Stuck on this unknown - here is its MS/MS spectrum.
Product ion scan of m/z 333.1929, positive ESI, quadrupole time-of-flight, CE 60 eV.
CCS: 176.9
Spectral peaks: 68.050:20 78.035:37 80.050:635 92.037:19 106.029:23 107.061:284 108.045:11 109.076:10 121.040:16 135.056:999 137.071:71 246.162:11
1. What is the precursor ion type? [M+H]+
2. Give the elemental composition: C17H24N4O3
3. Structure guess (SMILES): n1cc(C(=O)N2CCC(C3CCC(C(N)=O)O3)CC2)ccc1NC
